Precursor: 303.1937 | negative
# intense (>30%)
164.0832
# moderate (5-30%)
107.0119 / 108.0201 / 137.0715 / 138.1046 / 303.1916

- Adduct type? [M-H]-
- Possible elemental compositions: C15H24N6O (-0.6 ppm), C12H25FN6O2 (-4.4 ppm), C14H29ClN4O (-6.6 ppm), C17H30F2S (-8.7 ppm); 13 CHNOPSFCl formulas within 10 ppm
- What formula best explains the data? C15H24N6O
- Annotated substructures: urea, pyrazole
- Enter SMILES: c1(NC(=O)Nc2cnn(CC(C)C)c2)cnn(CC(C)C)c1
- Structure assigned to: 1,3-bis[1-(2-methylpropyl)-1H-pyrazol-4-yl]urea
- MS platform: Bruker timsTOF Pro 2
- Collision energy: 20 eV
- CCS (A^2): 188.1
